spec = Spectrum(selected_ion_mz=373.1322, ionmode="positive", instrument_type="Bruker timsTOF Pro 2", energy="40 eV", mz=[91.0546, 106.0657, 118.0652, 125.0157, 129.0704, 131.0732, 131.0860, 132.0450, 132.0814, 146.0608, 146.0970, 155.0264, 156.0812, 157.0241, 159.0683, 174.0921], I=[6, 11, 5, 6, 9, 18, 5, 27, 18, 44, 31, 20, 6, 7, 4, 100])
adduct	[M+H]+
formula	C20H21ClN2O3
smiles	COc1ccc(Cl)cc1CC(=O)NCc1cccc(NC(=O)C2CC2)c1
name	N-(3-{[2-(5-chloro-2-methoxyphenyl)acetamido]methyl}phenyl)cyclopropanecarboxamide
